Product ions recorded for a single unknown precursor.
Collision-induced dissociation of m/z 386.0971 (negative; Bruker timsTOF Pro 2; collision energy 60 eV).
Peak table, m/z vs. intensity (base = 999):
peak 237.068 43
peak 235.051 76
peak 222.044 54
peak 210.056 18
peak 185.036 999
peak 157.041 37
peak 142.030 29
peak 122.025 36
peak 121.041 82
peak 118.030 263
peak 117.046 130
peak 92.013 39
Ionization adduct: [M+HCOO]-. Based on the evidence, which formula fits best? C15H14F3N3O3. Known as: (3S,4S)-1-[2-(2-cyanophenoxy)acetyl]-4-(trifluoromethyl)pyrrolidine-3-carboxamide. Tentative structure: N#Cc1ccccc1OCC(=O)N1CC(C(N)=O)C(C(F)(F)F)C1.
